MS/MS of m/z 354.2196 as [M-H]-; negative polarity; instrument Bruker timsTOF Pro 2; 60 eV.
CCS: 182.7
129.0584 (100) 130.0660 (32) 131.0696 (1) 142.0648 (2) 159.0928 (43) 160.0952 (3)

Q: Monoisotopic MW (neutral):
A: 355.2260
Q: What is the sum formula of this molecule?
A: C21H29N3O2
Q: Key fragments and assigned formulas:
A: 159.0928 C10H11N2-, 130.0660 C9H8N-, 129.0584 C9H7N-
Q: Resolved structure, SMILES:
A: O=C(NCCc1cccc2[nH]ccc12)NC1CCC2(CCOCC2)CC1
